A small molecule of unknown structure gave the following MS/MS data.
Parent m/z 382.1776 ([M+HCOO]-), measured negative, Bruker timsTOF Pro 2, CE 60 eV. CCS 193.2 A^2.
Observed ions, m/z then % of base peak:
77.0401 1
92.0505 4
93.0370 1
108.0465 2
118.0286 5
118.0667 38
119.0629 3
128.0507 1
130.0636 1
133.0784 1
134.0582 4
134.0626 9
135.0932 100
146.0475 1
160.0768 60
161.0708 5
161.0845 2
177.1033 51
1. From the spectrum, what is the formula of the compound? C20H23N3O2
2. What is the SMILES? C(C)(=O)Nc1cccc(C(C)NC(=O)NC2CCc3ccccc32)c1
